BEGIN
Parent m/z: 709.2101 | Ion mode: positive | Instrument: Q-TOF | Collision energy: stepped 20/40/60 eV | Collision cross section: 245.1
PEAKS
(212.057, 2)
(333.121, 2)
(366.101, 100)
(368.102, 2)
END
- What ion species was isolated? [2M+Na]+
- Which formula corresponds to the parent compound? C16H17N5O2S
- Any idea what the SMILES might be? CCc1cc(N)nc(SCc2cn3cccc(C(=O)OC)c3n2)n1
- Any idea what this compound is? methyl 2-{[(4-amino-6-ethylpyrimidin-2-yl)sulfanyl]methyl}imidazo[1,2-a]pyridine-8-carboxylate
